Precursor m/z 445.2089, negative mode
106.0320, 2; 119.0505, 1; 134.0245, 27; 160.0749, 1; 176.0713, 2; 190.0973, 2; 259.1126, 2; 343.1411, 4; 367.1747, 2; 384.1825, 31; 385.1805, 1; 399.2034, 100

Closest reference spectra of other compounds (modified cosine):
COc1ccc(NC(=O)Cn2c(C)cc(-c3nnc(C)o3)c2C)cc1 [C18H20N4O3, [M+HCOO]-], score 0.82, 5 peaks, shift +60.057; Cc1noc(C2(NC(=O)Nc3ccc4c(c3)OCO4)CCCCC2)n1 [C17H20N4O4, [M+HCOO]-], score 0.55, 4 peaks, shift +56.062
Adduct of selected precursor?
[M+HCOO]-
Best-fit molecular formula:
C21H28N4O4
Annotated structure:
C1CC(OC)(c2nc(C3CC3)no2)CCN1CCC(=O)Nc1ccc(OC)cc1
Instrument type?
Bruker timsTOF Pro 2
Collision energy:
20/40/60 eV combined
Collision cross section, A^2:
216.2
